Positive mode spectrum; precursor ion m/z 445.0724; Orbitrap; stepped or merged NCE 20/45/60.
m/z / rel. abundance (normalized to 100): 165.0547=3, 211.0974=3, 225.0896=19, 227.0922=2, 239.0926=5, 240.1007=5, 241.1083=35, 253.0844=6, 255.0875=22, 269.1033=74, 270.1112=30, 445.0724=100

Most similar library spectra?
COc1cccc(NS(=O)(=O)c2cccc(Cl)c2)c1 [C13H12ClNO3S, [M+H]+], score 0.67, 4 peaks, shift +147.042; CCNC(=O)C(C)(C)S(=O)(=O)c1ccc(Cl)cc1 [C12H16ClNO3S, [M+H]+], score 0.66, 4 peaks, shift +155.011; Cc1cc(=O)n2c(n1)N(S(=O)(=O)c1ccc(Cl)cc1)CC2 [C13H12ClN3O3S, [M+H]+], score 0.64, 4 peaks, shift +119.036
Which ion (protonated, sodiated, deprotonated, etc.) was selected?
[M+H]+
Formulas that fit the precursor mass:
C11H23Cl2FN4O7S (+0.6 ppm), C10H21Cl2F2N6O5P (-1.1 ppm), C20H17ClN4O4S (-1.8 ppm); 188 CHNOPSFCl formulas within 5 ppm
Neutral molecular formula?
C20H17ClN4O4S
Calc. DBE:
14
Canonical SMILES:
COc1ccc2nc(-c3ccc(OC)c(NS(=O)(=O)c4ccccc4Cl)c3)cn2n1
